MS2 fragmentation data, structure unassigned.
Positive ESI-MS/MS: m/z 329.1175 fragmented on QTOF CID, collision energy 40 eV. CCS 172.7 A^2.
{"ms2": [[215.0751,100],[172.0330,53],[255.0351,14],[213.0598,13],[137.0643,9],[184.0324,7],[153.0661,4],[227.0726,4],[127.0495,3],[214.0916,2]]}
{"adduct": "[M+H]+", "formula": "C14H18ClFN4O2", "smiles": "CNC(=O)NCC(=O)N1CCN(c2ccc(F)cc2Cl)CC1"}
